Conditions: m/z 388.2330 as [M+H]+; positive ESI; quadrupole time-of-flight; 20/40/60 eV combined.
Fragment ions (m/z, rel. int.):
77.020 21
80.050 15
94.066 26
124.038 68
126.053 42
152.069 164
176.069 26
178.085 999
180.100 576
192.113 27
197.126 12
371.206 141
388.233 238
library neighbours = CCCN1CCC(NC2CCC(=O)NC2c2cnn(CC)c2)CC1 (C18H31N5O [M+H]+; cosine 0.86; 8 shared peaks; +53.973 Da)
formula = C18H28F3N5O
smiles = CCn1cc(C2NC(=O)CCC2NC2CCN(CCC(F)(F)F)CC2)cn1
